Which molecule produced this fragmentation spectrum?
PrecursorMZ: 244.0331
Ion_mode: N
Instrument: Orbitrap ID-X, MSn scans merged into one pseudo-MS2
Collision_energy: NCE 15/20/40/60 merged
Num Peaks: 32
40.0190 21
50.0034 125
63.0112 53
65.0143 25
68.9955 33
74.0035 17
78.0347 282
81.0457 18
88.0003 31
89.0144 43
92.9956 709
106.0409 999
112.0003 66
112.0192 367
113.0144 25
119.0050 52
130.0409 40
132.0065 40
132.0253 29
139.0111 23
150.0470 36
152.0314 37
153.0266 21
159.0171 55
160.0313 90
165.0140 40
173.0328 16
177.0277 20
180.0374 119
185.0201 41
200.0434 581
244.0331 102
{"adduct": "[M-H]-", "precursor_ion": "C9H5F3N3O2-", "fragments": "200.0434 C8H5F3N3-, 185.0201 C7H2F3N3-, 180.0374 C8H4F2N3-, 165.0140 C7HF2N3-, 160.0313 C8H3FN3-", "formula": "C9H6F3N3O2", "rdbe": "7", "smiles": "Cc1cc2nc(C(=O)O)cc(C(F)(F)F)n2n1"}
